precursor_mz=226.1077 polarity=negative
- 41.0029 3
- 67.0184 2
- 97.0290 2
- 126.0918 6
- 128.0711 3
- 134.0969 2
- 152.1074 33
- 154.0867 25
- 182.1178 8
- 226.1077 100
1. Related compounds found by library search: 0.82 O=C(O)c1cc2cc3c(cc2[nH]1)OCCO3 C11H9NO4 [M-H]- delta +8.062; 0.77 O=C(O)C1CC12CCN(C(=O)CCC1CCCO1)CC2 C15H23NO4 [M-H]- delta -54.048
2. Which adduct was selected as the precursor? [M-H]-
3. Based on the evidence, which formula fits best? C11H17NO4
4. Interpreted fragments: 182.1178 C10H16NO2-; 154.0867 C8H12NO2-; 152.1074 C9H14NO-; 128.0711 C6H10NO2-; 126.0918 C7H12NO-
5. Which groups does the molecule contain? carboxylic acid, amide, piperidine
6. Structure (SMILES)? O=C(O)C1CCCCN1C(=O)C1CCCO1
7. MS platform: Orbitrap ID-X
8. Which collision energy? merged NCE 20/30/60
